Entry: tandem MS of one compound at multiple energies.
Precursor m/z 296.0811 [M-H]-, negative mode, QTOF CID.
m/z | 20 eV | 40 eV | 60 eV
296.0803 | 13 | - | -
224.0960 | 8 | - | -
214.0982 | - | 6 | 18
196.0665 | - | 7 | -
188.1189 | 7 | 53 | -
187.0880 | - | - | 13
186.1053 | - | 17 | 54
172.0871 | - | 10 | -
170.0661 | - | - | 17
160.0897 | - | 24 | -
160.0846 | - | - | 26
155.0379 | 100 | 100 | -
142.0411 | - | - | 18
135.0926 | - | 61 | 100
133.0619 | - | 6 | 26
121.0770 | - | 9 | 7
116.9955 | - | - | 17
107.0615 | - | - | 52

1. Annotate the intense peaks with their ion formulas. 214.0982 C12H12N3O-; 188.1189 C11H14N3-; 187.0880 C11H11N2O-; 155.0379 C7H8ClN2-; 142.0411 C8H4N3-; 107.0615 C6H7N2-
2. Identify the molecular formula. C13H16ClN3O3
3. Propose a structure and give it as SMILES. CC(C)c1ncc(Cl)c(C(=O)N2CCCC2C(=O)O)n1
